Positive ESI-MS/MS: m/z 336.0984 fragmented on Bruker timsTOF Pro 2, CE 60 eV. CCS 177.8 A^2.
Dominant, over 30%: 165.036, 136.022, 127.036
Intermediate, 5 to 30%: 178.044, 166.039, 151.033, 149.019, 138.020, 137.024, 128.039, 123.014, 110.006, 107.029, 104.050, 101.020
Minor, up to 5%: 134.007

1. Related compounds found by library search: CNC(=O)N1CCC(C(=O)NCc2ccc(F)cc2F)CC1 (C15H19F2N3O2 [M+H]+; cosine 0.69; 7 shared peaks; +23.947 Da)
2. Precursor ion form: [M+H]+
3. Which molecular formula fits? C16H15F2N3OS
4. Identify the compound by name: 2-(5-{[(2,5-difluorophenyl)methyl]amino}-3-(thiophen-2-yl)-1H-pyrazol-1-yl)ethan-1-ol
5. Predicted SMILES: OCCn1nc(-c2cccs2)cc1NCc1cc(F)ccc1F
